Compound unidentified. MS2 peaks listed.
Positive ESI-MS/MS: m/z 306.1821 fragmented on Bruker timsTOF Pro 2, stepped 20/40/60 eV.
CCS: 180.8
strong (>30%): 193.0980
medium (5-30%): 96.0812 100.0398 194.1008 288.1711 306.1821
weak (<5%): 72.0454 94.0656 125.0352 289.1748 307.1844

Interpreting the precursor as [M+H]+ gives M = 306.1821 - 1.0073, i.e. 305.1748 Da.
Searched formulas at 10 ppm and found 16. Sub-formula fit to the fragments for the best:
C14H28NO4P -2.5 ppm, 88%
C16H23N3O3 +2.9 ppm, 91%
C15H28ClNO3 -3.1 ppm, 85%
C9H20FN9O2 +7.9 ppm, 91%
Rather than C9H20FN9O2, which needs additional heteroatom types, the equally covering C16H23N3O3 is selected (+2.9 ppm, RDBE 7).
Proposed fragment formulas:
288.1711 C16H22N3O2+, loss of water (H2O)
193.0980 C10H13N2O2+, loss of C6H11NO
125.0352 C5H5N2O2+, loss of C11H19NO
100.0398 C4H6NO2+, loss of C12H18N2O
96.0812 C6H10N+, loss of C10H14N2O3
94.0656 C6H8N+, loss of C10H16N2O3
Each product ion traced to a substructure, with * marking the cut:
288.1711 *C1CN(C(=O)CCc2nnc(C3CCCC3)o2)CC12CC2
193.0980 *C(=O)CCc1nnc(C2CCCC2)o1
125.0352 *C(=O)CCc1nnc(*)o1
96.0812 *C1CN(*)CC12CC2
With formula C16H23N3O3, the structure that explains the spectrum is O=C(CCc1nnc(C2CCCC2)o1)N1CC(O)C2(CC2)C1.
